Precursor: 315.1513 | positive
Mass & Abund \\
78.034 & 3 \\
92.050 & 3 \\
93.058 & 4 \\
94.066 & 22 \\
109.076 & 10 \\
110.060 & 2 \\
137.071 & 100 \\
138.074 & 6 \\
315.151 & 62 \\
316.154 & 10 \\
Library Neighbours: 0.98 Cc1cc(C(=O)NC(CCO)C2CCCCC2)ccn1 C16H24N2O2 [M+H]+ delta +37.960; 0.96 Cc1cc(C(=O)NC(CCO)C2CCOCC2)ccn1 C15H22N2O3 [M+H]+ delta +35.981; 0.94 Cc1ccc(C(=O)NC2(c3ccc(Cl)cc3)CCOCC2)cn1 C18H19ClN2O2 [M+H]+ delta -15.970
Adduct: [M+H]+
Candidate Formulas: C17H24ClFO2 (-2.7 ppm), C18H19FN2O2 (+3.1 ppm), C8H17F3N8O2 (+4.4 ppm), C15H23ClF4 (+5.0 ppm), C13H22N4O3S (+8.8 ppm); 41 CHNOPSFCl formulas within 10 ppm
Formula: C18H19FN2O2
Smiles: Cc1cc(C(=O)NC2(c3cccc(F)c3)CCOCC2)ccn1
Instrument: Bruker timsTOF Pro 2
Collision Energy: 20/40/60 eV combined
Ccs: 182.7
